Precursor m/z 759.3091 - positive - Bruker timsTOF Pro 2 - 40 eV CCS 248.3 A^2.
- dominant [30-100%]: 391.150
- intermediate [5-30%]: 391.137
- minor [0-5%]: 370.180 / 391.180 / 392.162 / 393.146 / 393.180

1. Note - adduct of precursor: [2M+Na]+
2. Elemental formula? C18H20N6O3
3. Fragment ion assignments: 391.150 C18H20N6NaO3+
